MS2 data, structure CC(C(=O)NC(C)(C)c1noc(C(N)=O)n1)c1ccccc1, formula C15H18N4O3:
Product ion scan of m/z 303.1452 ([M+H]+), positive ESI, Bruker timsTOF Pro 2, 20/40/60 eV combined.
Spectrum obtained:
77.040 7
79.055 7
103.055 7
105.071 100
171.089 7
Collision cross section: 169.8
